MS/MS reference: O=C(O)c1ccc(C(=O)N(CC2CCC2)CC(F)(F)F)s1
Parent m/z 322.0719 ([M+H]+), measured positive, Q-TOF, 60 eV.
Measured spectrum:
110.991 100
154.981 90 C6H3O3S+
82.996 23
106.011 22 C3H2F2NO+
85.012 19
110.007 3
